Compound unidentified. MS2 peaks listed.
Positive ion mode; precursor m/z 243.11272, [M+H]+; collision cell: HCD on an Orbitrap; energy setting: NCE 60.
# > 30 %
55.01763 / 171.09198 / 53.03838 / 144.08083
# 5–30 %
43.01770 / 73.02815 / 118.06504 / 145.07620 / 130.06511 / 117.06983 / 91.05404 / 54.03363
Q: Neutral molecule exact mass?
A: 242.1055
Q: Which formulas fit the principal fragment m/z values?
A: 171.09198 C11H11N2+; 55.01763 C3H3O+; 53.03838 C4H5+
Q: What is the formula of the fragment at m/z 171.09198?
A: C11H11N2+
Q: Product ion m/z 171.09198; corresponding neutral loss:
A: C3H4O2
Q: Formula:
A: C14H14N2O2
Q: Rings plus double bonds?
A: 9
Q: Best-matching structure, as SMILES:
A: O=C(O)C1CCC1n1cc(-c2ccccc2)cn1
Q: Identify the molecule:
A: 2-(4-phenyl-1H-pyrazol-1-yl)cyclobutane-1-carboxylic acid
